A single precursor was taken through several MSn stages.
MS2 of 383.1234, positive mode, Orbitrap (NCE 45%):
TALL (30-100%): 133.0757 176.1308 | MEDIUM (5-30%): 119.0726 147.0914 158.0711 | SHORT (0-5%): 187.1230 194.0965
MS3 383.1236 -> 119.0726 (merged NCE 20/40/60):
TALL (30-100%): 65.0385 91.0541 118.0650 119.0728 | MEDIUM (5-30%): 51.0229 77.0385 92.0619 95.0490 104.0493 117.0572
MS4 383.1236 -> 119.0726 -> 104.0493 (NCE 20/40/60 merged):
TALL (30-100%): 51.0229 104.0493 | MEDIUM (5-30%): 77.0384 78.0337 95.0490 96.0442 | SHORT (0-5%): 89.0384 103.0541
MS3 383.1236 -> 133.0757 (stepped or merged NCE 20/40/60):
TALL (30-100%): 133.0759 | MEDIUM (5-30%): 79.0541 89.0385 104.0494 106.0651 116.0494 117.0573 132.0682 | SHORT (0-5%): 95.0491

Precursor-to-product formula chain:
C18H21F2N2O3S+ -(C10H12F2NO3S)-> C8H9N+ -(CH3)-> C7H6N+
C18H21F2N2O3S+ -(C10H12F2O3S)-> C8H9N2+
Adduct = [M+H]+
Formula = C18H20F2N2O3S
Smiles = N(c1cccc2c1CN(CCC)C2)S(=O)(=O)c1ccccc1OC(F)F
